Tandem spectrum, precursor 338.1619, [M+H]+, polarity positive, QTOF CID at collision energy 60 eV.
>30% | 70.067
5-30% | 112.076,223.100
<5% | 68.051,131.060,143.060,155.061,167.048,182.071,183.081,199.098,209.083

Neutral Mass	337.1539
Formula	C18H19N5O2
Fragments	223.100 C13H11N4+, 112.076 C6H10NO+, 70.067 C4H8N+
Groups	amide, nitrile, benzene ring, pyrrolidine, pyrazole
Smiles	CC(=O)N1CCCC1C(=O)Nc1cc(C)n(-c2cccc(C#N)c2)n1
